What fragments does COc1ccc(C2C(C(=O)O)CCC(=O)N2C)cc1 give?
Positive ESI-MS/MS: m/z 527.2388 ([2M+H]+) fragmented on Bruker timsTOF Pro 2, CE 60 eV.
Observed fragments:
intermediate (5-30%): 204.1000 [C12H14NO2+] 215.0698 [C13H11O3+] 220.1350 [C13H18NO2+] 246.1150
dominant (>30%): 173.0608 [C11H9O2+]
